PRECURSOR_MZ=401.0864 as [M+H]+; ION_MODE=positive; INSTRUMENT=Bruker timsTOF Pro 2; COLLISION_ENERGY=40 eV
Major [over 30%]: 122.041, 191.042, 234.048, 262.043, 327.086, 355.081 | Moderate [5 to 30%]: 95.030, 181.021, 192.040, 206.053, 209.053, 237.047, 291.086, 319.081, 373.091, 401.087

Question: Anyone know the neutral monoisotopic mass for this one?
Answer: 400.0783
Question: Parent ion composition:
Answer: C19H12F3N4O3+
Question: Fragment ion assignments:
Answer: 355.081 C18H10F3N4O+, 327.086 C17H10F3N4+, 95.030 C6H4F+
Question: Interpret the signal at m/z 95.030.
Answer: C6H4F+
Question: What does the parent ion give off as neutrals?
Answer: CH2O2 (formic acid (or H2O + CO)) to 355.081
Question: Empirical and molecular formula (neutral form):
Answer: C19H11F3N4O3
Question: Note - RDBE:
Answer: 15
Question: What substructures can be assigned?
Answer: carboxylic acid, benzene ring, pyrimidine, aryl fluoride
Question: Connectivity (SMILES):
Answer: O=C(O)CCc1nc2cc(F)c(F)cc2c2nc(=O)c(-c3ccc(F)cc3)nn12
